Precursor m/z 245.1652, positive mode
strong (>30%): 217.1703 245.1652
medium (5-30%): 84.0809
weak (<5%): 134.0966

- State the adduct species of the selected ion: [M+H]+
- Which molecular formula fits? C15H20N2O
- Classification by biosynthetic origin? Alkaloids; Lysine alkaloids
- Groups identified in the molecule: lactam; tertiary amine; benzene ring; piperidine; piperazine
- Annotated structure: O=C1NC(Cc2ccccc2)CN2CCCCC12
- What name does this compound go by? Verruculotoxin
- Which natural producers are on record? Talaromyces verruculosus
- Instrument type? Orbitrap ID-X
- CE: 20% (normalized)
